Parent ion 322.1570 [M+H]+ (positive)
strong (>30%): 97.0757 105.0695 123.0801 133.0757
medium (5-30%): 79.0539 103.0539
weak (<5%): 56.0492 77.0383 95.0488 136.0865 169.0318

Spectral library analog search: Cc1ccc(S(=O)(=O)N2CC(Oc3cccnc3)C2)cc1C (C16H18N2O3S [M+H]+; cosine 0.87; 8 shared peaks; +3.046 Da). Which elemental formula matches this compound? C16H23N3O2S. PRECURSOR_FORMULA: C16H24N3O2S+. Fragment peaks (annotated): 133.0757 C8H9N2+, 105.0695 C8H9+, 97.0757 C5H9N2+. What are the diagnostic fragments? 77.0383 = phenyl. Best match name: N-[2-(3,5-Dimethyl-pyrazol-1-yl)-propyl]-3,4-dimethyl-benzenesulfonamide. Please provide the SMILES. c1(C)cc(C)nn1C(C)CNS(=O)(=O)c1ccc(C)c(C)c1. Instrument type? Orbitrap ID-X. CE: 60% (normalized).
